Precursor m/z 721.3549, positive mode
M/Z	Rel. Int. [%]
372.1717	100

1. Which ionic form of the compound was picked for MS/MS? [2M+Na]+
2. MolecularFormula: C18H27N3O2S
3. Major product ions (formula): 372.1717 C18H27N3NaO2S+
4. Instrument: Bruker timsTOF Pro 2
5. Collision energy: 20 eV
6. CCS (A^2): 273.9
